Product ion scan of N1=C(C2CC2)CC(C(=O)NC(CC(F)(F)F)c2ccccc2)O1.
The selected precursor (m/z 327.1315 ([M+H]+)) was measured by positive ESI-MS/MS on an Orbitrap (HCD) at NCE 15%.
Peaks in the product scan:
109.0445 3
110.0598 4
120.0442 3
137.0708 25
155.0812 81
157.1334 3
173.0572 100
213.0884 14
309.1214 3
327.1302 3
